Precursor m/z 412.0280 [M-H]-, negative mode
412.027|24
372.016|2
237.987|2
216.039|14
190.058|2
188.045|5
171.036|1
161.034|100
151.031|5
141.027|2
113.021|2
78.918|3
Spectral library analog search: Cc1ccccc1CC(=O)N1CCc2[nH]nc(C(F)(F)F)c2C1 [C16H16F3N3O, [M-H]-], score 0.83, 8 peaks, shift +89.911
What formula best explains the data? C17H15BrF3N3O
Exercise: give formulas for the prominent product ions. 216.039 C8H5F3N3O-, 188.045 C7H5F3N3-, 161.034 C6H4F3N2-, 78.918 Br-
Fingerprint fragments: 78.918 = bromide
Deduced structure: O=C(N1CCc2[nH]nc(C(F)(F)F)c2C1)C1(c2ccc(Br)cc2)CC1
Instrument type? Bruker timsTOF Pro 2
CE: 40 eV
Collision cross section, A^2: 183.9
